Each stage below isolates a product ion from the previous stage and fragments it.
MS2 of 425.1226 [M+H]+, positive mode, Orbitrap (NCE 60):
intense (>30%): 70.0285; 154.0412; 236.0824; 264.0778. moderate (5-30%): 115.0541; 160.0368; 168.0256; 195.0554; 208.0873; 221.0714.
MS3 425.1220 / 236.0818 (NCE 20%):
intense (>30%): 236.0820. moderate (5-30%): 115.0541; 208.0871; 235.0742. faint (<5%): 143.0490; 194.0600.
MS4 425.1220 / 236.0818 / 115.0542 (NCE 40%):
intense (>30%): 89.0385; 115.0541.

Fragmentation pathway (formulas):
C22H16F3N4O2+, minus C8H6F3NO gives C14H10N3O+, minus C5H3N3O gives C9H7+
What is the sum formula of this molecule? C22H15F3N4O2
Structure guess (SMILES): Nc1nccc(Oc2ccc3c(C(=O)Nc4cccc(C(F)(F)F)c4)cccc3c2)n1
